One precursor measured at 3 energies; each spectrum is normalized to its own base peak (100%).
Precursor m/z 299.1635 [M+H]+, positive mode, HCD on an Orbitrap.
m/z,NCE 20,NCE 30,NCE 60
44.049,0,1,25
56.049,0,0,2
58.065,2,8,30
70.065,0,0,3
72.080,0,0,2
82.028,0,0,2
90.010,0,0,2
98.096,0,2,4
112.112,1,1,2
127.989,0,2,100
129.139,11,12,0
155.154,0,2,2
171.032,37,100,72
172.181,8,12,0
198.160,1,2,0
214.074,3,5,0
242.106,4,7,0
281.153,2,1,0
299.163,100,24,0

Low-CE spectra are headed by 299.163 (C14H24ClN4O+); high-CE spectra are headed by 127.989 (C5H3ClNO+).
FRAGMENTS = 172.181 C9H22N3+, 171.032 C7H8ClN2O+, 129.139 C7H17N2+, 127.989 C5H3ClNO+, 58.065 C3H8N+, 44.049 C2H6N+
FORMULA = C14H23ClN4O
SMILES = CN1CCN(CCNC(=O)c2cc(Cl)c[nH]2)CC1(C)C
NAME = 4-chloro-N-[2-(3,3,4-trimethylpiperazin-1-yl)ethyl]-1H-pyrrole-2-carboxamide
